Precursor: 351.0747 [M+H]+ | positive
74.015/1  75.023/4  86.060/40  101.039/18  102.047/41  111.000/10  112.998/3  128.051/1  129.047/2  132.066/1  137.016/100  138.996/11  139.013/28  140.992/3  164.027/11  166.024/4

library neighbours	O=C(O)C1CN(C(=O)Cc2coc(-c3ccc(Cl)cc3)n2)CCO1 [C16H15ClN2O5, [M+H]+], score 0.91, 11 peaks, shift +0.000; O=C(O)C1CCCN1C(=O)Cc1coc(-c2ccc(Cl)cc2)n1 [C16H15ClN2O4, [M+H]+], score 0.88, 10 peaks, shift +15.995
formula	C16H15ClN2O5
smiles	N1(C(=O)Cc2coc(-c3ccc(Cl)cc3)n2)CCOCC1C(=O)O
instrument	Bruker timsTOF Pro 2
collision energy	60 eV
ccs	180.4
